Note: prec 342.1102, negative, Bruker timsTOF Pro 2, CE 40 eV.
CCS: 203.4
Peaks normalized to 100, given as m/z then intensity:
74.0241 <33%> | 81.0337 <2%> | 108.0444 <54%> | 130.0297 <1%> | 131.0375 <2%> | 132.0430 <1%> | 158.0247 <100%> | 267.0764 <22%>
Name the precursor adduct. [M-H]-. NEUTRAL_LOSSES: C2H5NO2 (glycine) to 267.0764. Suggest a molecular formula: C17H17N3O5. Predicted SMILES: Cn1c(C(=O)Nc2ccc(CC(=O)NCC(=O)O)cc2)cccc1=O.
